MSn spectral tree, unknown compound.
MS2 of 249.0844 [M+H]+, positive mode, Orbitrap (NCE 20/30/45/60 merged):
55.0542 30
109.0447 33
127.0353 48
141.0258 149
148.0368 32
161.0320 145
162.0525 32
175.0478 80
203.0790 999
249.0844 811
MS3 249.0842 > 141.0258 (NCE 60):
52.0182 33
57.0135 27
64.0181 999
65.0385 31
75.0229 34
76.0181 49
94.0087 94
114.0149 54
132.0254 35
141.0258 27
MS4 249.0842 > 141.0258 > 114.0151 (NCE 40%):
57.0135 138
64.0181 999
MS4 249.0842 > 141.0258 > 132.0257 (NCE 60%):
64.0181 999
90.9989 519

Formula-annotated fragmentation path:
C10H12F3N2O2+ -(C4H9FO2)-> C6H3F2N2+ -(CHN)-> C5H2F2N+
- Suggest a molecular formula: C10H11F3N2O2
- What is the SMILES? O=C(O)Cn1nc(C(F)(F)F)c2c1CCCC2
